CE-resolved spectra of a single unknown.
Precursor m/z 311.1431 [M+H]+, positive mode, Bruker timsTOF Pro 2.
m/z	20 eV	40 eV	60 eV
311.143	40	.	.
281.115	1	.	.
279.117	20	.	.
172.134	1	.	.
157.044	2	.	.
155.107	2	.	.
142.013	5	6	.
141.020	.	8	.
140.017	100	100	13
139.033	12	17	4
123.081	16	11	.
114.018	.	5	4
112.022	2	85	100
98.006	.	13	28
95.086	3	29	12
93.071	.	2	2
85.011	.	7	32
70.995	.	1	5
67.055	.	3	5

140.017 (C6H6NOS+) dominates at low energy and 112.022 (C5H6NS+) at high energy.
{"fragments": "279.117 C14H19N2O2S+; 140.017 C6H6NOS+; 139.033 C6H7N2S+; 123.081 C8H11O+; 112.022 C5H6NS+; 98.006 C4H4NS+; 95.086 C7H11+", "formula": "C15H22N2O3S", "smiles": "COC(=O)C1CCCCCC1NC(=O)CCc1cscn1"}
